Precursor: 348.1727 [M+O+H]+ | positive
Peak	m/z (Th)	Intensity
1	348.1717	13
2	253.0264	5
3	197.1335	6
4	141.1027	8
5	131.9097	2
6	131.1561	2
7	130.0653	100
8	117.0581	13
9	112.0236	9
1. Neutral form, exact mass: 331.1696
2. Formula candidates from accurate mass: C12H28Cl2FN5 (-0.2 ppm), C20H26ClNO (+0.7 ppm), C18H22FN3O2 (+2.7 ppm), C8H26FN9S2 (-9.5 ppm); 37 CHNOPSFCl formulas within 10 ppm
3. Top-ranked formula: C18H22FN3O2
4. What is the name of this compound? 4-{[(2S,4R)-4-fluoro-2-(morpholine-4-carbonyl)pyrrolidin-1-yl]methyl}-1H-indole
5. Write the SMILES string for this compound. O=C(C1CC(F)CN1Cc1cccc2[nH]ccc12)N1CCOCC1
6. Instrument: Bruker timsTOF Pro 2
7. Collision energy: 20/40/60 eV combined
8. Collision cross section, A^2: 176.2
